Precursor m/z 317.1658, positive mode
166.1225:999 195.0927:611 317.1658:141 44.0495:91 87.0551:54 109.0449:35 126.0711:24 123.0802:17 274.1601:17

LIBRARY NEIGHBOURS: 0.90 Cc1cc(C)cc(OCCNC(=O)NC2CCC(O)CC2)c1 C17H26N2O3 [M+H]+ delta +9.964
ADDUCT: [M+H]+
NEUTRAL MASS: 316.1587
FORMULA: C18H21FN2O2
SMILES: Cc1cc(C)cc(OCCNC(=O)NCc2ccc(F)cc2)c1
INSTRUMENT: Orbitrap ID-X
COLLISION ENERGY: NCE 15%
